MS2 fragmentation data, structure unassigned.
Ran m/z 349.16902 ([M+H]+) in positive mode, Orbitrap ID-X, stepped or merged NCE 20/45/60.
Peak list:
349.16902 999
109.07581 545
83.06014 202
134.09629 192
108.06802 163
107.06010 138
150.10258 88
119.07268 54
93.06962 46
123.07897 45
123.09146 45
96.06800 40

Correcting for [M+H]+, the parent compound comes out at 349.16902 - 1.0073 = 348.1617 Da.
Of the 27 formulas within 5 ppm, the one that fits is C17H24N4O2S (-0.7 ppm, RDBE 8).
Formulas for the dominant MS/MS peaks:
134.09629 C9H12N+, loss of C8H13N3O2S
109.07581 C6H9N2+, loss of C11H16N2O2S
108.06802 C6H8N2+, loss of C11H17N2O2S
107.06010 C6H7N2+, loss of C11H18N2O2S
83.06014 C4H7N2+, loss of C13H18N2O2S
Substructure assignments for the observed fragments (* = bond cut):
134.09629 *c1ccc(C)c(N(C)C)c1
83.06014 *c1nccn1C
The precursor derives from N,N,2-trimethyl-5-{[3-(1-methyl-1H-imidazol-2-yl)pyrrolidin-1-yl]sulfonyl}aniline (C17H24N4O2S), SMILES C1CC(c2nccn2C)CN1S(=O)(=O)c1ccc(C)c(N(C)C)c1.
